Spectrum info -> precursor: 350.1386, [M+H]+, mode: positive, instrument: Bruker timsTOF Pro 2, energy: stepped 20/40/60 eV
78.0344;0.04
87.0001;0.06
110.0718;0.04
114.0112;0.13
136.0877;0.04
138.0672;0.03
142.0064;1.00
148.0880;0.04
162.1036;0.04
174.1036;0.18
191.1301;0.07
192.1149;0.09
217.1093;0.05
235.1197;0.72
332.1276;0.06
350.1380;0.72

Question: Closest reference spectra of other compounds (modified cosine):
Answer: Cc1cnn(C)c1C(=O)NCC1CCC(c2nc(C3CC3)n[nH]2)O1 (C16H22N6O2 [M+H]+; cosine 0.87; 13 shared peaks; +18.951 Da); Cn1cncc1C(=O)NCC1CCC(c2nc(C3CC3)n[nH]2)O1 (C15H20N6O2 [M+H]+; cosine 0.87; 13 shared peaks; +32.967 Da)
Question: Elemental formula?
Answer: C16H20ClN5O2
Question: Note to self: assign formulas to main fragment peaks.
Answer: 332.1276 C16H19ClN5O+; 235.1197 C11H15N4O2+; 142.0064 C6H5ClNO+; 114.0112 C5H5ClN+; 78.0344 C5H4N+
Question: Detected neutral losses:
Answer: H2O (water) to 332.1276
Question: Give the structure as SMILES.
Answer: C1(c2nc(C3CC3)n[nH]2)CCC(CNC(=O)c2cc(Cl)cn2C)O1
